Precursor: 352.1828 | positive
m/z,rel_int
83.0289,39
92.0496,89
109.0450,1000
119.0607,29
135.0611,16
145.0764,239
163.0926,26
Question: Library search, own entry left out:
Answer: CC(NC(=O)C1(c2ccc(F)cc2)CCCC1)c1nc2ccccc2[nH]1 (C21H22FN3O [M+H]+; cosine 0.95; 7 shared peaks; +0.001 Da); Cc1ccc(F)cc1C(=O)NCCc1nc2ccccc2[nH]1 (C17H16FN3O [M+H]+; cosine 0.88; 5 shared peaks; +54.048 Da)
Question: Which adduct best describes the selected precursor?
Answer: [M+H]+
Question: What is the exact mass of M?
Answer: 351.1747
Question: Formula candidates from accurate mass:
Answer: C18H23F2N3O2 (-0.9 ppm), C21H22FN3O (+2.4 ppm), C13H23F6N3O (+2.8 ppm), C20H30ClNS (-9.2 ppm); 41 CHNOPSFCl formulas within 10 ppm
Question: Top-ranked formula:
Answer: C21H22FN3O
Question: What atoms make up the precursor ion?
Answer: C21H23FN3O+
Question: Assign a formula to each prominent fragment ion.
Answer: 145.0764 C9H9N2+; 109.0450 C7H6F+; 92.0496 C6H6N+
Question: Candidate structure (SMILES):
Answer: CC(NC(=O)C1(c2ccccc2F)CCCC1)c1nc2ccccc2[nH]1
Question: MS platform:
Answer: Bruker timsTOF Pro 2
Question: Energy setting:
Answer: 60 eV
Question: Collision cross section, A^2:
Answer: 183.6
